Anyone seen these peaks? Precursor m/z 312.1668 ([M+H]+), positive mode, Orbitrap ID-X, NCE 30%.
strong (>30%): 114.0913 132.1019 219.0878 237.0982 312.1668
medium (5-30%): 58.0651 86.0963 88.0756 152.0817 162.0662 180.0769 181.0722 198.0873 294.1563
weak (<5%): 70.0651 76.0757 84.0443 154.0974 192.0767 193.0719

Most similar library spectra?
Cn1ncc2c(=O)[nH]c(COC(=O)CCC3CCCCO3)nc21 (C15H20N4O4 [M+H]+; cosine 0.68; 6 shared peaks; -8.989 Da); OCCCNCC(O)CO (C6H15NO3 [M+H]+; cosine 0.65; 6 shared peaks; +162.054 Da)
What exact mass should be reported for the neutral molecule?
311.1594
So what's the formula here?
C13H21N5O4
Which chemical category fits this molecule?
Imidazopyrimidines / Purines and purine derivatives
Canonical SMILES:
CN(CCO)CC(O)Cn1cnc2c1c(=O)n(C)c(=O)n2C
Common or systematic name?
Xanthinol
